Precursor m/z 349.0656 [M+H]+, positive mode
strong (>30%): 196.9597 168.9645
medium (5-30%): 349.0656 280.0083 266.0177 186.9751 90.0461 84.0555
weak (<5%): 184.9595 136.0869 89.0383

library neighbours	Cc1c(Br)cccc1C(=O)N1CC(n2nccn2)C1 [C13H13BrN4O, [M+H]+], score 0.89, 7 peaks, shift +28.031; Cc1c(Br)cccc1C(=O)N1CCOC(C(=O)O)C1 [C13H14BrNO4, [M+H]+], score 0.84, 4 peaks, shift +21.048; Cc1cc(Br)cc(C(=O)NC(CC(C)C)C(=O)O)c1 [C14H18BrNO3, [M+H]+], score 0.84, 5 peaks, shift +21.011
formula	C15H17BrN4O
fragments	266.0177 C12H13BrNO+; 196.9597 C8H6BrO+; 168.9645 C7H6Br+; 90.0461 C7H6+; 84.0555 C3H6N3+
smiles	Cc1ccc(Br)cc1C(=O)N1CCCC1c1nncn1C
instrument	Orbitrap ID-X
collision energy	merged NCE 20/30/60
